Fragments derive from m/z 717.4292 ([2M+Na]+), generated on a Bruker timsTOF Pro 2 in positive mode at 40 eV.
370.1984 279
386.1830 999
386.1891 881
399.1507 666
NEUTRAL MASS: 347.2209
FORMULA: C19H29N3O3
